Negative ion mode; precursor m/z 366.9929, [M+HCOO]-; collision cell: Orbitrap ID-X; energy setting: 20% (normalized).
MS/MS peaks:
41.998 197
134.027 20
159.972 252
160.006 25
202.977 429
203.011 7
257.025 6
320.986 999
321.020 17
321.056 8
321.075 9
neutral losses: CH2O2 (formic acid from the adduct) to 320.986
formula: C11H12Cl2N2O3S
name: 1-(3,4-dichlorophenyl)-3-(1,1-dioxidotetrahydrothiophen-3-yl)urea
smiles: O=C(Nc1ccc(Cl)c(Cl)c1)NC1CCS(=O)(=O)C1
